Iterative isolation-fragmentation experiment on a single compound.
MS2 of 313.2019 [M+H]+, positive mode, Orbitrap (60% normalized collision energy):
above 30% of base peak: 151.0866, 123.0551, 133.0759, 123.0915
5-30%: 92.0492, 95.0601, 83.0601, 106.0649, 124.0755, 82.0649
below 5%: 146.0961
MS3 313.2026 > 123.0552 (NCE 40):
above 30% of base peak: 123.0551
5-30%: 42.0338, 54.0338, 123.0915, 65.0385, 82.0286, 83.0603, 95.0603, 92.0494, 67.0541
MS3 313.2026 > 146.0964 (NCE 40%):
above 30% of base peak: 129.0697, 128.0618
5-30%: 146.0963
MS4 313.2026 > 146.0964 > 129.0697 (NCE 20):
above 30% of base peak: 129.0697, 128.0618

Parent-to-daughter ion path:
C18H25N4O+ -(C8H13N3O)-> C10H12N+ -(H3N)-> C10H9+
Molecular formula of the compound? C18H24N4O. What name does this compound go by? (3S,4R)-1-[1-methyl-3-(propan-2-yl)-1H-pyrazole-4-carbonyl]-4-phenylpyrrolidin-3-amine. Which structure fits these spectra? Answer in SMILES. c1(C(=O)N2CC(N)C(c3ccccc3)C2)cn(C)nc1C(C)C.
